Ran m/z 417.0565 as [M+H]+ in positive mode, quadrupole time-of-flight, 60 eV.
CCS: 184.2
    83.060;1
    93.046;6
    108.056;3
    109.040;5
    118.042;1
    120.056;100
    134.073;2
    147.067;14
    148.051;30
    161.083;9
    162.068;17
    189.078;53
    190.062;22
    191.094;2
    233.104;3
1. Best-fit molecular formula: C18H17BrN4O3
2. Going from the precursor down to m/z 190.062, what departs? C9H10BrNO
3. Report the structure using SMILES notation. Cc1oc(-c2cnn(C)c2)nc1C(=O)N1CCOc2ccc(Br)cc2C1
